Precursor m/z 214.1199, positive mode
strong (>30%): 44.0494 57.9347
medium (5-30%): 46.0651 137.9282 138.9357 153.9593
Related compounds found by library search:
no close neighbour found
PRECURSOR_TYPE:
[M+Na]+
Possible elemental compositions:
C12H17NO (-1.8 ppm)
Deduce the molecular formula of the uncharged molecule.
C12H17NO
Which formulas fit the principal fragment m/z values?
46.0651 C2H8N+; 44.0494 C2H6N+
State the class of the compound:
Benzene and substituted derivatives / Toluenes
Known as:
Diethyltoluamide
Translate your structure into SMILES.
CCN(CC)C(=O)c1cccc(C)c1
MS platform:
Orbitrap ID-X
Which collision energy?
60% (normalized)
